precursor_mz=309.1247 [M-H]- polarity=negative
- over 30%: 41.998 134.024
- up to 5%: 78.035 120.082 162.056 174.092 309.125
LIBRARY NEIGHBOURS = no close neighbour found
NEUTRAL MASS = 310.1317
FORMULA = C18H18N2O3
PRECURSOR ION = C18H17N2O3-
FRAGMENTS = 134.024 C7H4NO2-; 41.998 CNO-
DIAGNOSTIC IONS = 41.998 = cyanate
GROUPS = amide; benzene ring
SMILES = Cc1cc(C)cc(NC(=O)CCn2c(=O)oc3ccccc32)c1
INSTRUMENT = Orbitrap ID-X, MSn scans merged into one pseudo-MS2
COLLISION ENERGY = merged NCE 20/30/40/60
